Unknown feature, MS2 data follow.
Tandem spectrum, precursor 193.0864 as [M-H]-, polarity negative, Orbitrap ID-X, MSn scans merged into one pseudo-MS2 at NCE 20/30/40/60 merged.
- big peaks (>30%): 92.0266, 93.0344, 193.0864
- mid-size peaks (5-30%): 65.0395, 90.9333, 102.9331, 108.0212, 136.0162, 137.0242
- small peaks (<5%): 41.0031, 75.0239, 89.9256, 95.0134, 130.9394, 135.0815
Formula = C11H14O3
Smiles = CCCCOC(=O)c1ccc(O)cc1
Name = Butyl 4-hydroxybenzoate
